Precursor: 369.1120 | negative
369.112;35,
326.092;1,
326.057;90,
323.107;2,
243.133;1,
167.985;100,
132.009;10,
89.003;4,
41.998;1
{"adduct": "[M-H]-", "neutral_mass": "370.1197", "formula": "C19H19ClN4O2", "fragments": "326.057 C16H11ClN4O2-, 167.985 C7H3ClNO2-, 132.009 C7H2NO2-", "smiles": "CCCOc1ccc(NC(=O)c2cncc(-c3cnn(C)c3)c2)cc1Cl", "instrument": "Orbitrap ID-X, MSn scans merged into one pseudo-MS2", "collision_energy": "stepped or merged NCE 20/30/40/60"}
